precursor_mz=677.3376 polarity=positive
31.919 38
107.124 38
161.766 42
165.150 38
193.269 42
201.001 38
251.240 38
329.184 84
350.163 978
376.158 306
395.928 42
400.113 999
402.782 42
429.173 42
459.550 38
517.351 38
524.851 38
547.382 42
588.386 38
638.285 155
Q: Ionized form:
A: [2M+Na]+
Q: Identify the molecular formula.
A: C19H22FN3O
Q: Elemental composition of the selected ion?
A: C38H44F2N6NaO2+
Q: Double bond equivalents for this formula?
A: 10
Q: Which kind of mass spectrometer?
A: Bruker timsTOF Pro 2
Q: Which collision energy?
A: 40 eV
Q: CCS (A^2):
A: 246.6
